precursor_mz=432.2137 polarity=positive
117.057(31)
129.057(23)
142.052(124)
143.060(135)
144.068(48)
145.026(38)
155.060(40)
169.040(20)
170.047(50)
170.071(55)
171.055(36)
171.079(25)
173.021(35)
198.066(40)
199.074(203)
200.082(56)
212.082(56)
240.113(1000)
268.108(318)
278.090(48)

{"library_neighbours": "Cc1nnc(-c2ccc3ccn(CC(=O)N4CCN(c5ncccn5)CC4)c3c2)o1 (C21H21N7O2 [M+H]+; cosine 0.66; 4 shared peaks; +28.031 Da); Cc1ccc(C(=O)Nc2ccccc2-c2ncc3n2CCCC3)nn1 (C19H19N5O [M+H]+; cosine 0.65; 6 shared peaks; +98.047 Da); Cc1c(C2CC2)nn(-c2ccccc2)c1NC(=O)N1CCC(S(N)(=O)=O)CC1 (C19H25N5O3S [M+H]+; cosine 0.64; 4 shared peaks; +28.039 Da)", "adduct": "[M+H]+", "neutral_mass": "431.2070", "candidate_formulas": "C23H25N7O2 (-1.3 ppm), C25H28F3NO2 (-1.8 ppm), C12H30FN9O5S (-2.4 ppm), C15H32ClF2N7OS (+4.3 ppm); 61 CHNOPSFCl formulas within 5 ppm", "formula": "C23H25N7O2", "rdbe": "15", "smiles": "CCC(C(=O)N1CCN(c2ncccn2)CC1)n1c2ccccc2c2cnn(C)c(=O)c21", "name": "3-METHYL-5-{1-OXO-1-[4-(PYRIMIDIN-2-YL)PIPERAZIN-1-YL]BUTAN-2-YL}-3H,4H,5H-PYRIDAZINO[4,5-B]INDOL-4-ONE", "instrument": "Orbitrap ID-X, MSn scans merged into one pseudo-MS2", "collision_energy": "merged NCE 20/30/40/60"}
